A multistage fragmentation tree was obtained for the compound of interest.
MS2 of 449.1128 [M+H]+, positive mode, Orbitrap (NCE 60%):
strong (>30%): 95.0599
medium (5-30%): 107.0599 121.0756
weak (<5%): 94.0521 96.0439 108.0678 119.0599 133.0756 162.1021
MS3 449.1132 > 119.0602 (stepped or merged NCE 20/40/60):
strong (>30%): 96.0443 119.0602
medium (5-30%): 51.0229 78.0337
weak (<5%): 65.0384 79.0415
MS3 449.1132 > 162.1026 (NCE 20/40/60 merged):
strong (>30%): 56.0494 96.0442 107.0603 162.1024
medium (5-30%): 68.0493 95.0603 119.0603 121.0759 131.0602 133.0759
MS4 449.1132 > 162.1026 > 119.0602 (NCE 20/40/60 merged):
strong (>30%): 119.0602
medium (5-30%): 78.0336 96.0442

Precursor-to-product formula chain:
C20H25N4O2S3+ -(C13H18N2O2S3)-> C7H7N2+
C20H25N4O2S3+ -(C11H13NO2S3)-> C9H12N3+ -(C2H5N)-> C7H7N2+
1. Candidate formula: C20H24N4O2S3
2. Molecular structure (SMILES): CC(C)(C)c1csc(-c2csc(S(=O)(=O)N3CCN(c4ccccn4)CC3)c2)n1
3. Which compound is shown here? 1-{[4-(4-TERT-BUTYL-1,3-THIAZOL-2-YL)THIOPHEN-2-YL]SULFONYL}-4-(PYRIDIN-2-YL)PIPERAZINE
